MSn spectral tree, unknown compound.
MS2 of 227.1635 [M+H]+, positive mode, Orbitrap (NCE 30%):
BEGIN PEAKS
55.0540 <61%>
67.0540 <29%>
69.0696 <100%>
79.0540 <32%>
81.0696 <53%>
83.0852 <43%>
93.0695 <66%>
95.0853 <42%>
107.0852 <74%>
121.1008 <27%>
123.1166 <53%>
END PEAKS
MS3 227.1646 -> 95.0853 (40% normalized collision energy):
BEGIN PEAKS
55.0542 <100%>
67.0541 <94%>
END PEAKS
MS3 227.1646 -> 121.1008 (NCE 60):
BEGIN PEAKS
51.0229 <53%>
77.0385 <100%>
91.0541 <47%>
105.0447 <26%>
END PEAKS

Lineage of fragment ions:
C13H23O3+ -(C6H12O3)-> C7H11+
C13H23O3+ -(C4H10O3)-> C9H13+
FORMULA	C13H22O3
CLASS	Fatty Acyls / Fatty alcohols
NAME	(2S)-2-[(6S)-7-hydroxy-6-methyloctyl]-2H-furan-5-one
SMILES	CC(O)C(C)CCCCCC1C=CC(=O)O1
MAIN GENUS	Streptomyces
